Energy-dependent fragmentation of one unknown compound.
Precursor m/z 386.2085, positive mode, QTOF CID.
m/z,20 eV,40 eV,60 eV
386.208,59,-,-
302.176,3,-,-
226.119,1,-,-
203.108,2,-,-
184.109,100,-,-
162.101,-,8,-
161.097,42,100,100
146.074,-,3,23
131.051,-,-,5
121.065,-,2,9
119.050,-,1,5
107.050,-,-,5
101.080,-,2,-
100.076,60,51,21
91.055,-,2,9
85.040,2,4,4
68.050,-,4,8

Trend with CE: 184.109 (C8H14N3O2+) dominant early, 161.097 (C11H13O+) dominant late.
{"adduct": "[M+H]+", "fragments": "184.109 C8H14N3O2+, 161.097 C11H13O+, 146.074 C8H8N3+, 100.076 C5H10NO+", "formula": "C21H27N3O4", "smiles": "COc1ccc2c(c1)CCCC2CC(=O)N1CC(OC)CC1c1nnc(C)o1"}
